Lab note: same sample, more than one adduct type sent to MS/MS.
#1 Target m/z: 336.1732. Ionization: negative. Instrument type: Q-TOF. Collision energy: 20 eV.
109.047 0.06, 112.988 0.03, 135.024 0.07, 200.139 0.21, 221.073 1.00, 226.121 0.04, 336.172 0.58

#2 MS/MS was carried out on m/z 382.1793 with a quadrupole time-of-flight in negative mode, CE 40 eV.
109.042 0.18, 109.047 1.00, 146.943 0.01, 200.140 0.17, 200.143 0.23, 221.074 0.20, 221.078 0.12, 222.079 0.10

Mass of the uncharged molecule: 337.1805 from 336.1732 as [M-H]-; 337.1811 from 382.1793 as [M+HCOO]-.
{"formula": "C17H24FN3O3", "fragments": "from the [M-H]- precursor, 226.121 C10H16N3O3-; 221.073 C11H10FN2O2-; 200.139 C9H18N3O2-; 109.047 C7H6F-", "smiles": "COC1CCCN(C(=O)NCCNC(=O)Cc2ccc(F)cc2)C1", "name": "2-(4-fluorophenyl)-N-{2-[(3-methoxypiperidine-1-carbonyl)amino]ethyl}acetamide"}
